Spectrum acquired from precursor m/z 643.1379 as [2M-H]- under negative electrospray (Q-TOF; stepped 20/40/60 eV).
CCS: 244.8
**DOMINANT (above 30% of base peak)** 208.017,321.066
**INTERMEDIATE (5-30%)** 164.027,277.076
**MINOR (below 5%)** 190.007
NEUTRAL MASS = 322.0720
FORMULA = C15H15ClN2O4
PRECURSOR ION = C30H29Cl2N4O8-
FRAGMENTS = 277.076 C14H14ClN2O2-, 164.027 C9H7ClN-
SMILES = O=C(O)C1COCCN1C(=O)Cn1ccc2ccc(Cl)cc21
